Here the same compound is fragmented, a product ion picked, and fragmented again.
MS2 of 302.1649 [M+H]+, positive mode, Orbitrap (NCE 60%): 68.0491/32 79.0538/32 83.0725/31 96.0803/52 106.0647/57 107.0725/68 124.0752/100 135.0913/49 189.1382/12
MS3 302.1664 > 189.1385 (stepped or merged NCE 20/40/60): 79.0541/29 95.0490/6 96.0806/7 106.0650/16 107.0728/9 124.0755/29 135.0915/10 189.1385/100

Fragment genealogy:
C17H21FN3O+ -(C5H4FNO)-> C12H17N2+
{"formula": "C17H20FN3O", "smiles": "Cc1cccc(CN2CCC(COc3ccc(F)cn3)C2)n1"}
